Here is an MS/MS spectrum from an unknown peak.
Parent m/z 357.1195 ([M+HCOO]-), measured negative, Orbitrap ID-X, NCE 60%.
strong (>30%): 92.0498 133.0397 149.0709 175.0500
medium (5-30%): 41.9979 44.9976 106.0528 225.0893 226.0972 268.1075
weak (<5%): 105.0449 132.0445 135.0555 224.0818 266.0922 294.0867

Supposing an [M+HCOO]- ion, M works out to 357.1195 - 44.9982 = 312.1213 Da.
Exam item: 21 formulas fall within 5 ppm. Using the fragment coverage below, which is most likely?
C11H17ClN8O -0.3 ppm, 99%
C10H17N8O2P +0.3 ppm, 99%
C9H13FN10O2 +1.9 ppm, 99%
C16H16N4O3 -3.0 ppm, 100%
Chosen: C16H16N4O3. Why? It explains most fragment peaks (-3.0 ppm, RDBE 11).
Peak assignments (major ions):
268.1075 C15H14N3O2-, loss of C2H3NO3
226.0972 C13H12N3O-, loss of C4H5NO4
175.0500 C9H7N2O2-, loss of C8H10N2O3
149.0709 C8H9N2O-, loss of C9H8N2O4
133.0397 C7H5N2O-, loss of C10H12N2O4
92.0498 C6H6N-, loss of C11H11N3O5
41.9979 CNO-, loss of C16H17N3O4; cyanate
The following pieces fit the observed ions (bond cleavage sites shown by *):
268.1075 *Nc1ccc(C(=O)Nc2ccc(NC(C)=O)cc2)cc1
226.0972 *Nc1ccc(NC(=O)c2ccc(N*)cc2)cc1
175.0500 *C(=O)Nc1ccc(NC(C)=O)cc1
149.0709 *Nc1ccc(NC(C)=O)cc1
Spectrum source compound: N(C(=O)c1ccc(NC(N)=O)cc1)c1ccc(NC(C)=O)cc1, C16H16N4O3.
